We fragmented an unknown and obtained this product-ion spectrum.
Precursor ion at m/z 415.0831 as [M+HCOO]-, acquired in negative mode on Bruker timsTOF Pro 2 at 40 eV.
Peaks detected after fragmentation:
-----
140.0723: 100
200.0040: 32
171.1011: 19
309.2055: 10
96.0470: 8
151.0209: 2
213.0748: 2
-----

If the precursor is [M+HCOO]-, then M = 415.0831 - 44.9982 = 370.0849 Da.
formula_candidates=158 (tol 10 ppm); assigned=C17H20Cl2N2O3; error=-0.5 ppm; rdbe=8
How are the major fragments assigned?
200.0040 C9H8Cl2N-, loss of C9H13NO5
140.0723 C7H10NO2-, loss of C11H11Cl2NO3
96.0470 C5H6NO-, loss of C13H15Cl2NO4
Proposed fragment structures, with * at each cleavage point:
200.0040 *N1CCc2cc(Cl)cc(Cl)c2C1
140.0723 *C1(O)CCCN(C(C)=O)C1
It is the C17H20Cl2N2O3 compound drawn as CC(=O)N1CCCC(O)(C(=O)N2CCc3cc(Cl)cc(Cl)c3C2)C1.
Any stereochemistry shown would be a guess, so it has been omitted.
